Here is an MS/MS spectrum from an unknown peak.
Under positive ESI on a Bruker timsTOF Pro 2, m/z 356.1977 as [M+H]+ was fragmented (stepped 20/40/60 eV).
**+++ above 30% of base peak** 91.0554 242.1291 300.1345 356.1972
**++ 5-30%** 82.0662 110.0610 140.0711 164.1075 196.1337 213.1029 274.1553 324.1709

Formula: C20H25N3O3
Name: 1-[4-(3-benzyl-1,2,4-oxadiazol-5-yl)-4-methoxypiperidin-1-yl]-2-cyclopropylethan-1-one
Smiles: COC1(c2nc(Cc3ccccc3)no2)CCN(C(=O)CC2CC2)CC1
